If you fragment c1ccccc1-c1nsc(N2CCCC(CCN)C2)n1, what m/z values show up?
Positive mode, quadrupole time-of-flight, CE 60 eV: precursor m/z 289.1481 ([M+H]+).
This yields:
**major, above 30% of base peak** 104.0499 112.1124 136.0221
**moderate, 5-30%** 68.0500 70.0652 77.0389 79.0546 80.0493 82.0654 84.0808 94.0658 103.0418 108.0808 109.0114 109.0888 110.0967 142.0693
**minor, below 5%** 81.0696 83.0732 83.0854
